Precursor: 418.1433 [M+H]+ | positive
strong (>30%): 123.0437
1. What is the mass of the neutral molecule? 417.1358
2. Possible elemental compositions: C20H23N3O5S (+0.4 ppm), C14H29Cl2N5O3S (-1.9 ppm), C17H27ClF3NO3S (+1.9 ppm), C17H21F6NO4 (-3.5 ppm); 79 CHNOPSFCl formulas within 5 ppm
3. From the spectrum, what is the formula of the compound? C20H23N3O5S
4. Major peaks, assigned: 123.0437 C7H7O2+
5. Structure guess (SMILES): Cc1cc(C(=O)N2CCN(S(=O)(=O)c3ccc4c(c3)C(=O)NCC4)CC2)c(C)o1
6. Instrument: Orbitrap ID-X
7. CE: NCE 30
